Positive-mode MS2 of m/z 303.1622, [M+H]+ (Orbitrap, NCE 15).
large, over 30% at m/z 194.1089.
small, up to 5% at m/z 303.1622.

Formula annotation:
C16H19FN4O
Exercise: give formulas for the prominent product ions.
194.1089 C10H13FN3+
Structure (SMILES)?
c1cc(OCC2CCN(c3ncncc3F)CC2)c(C)cn1
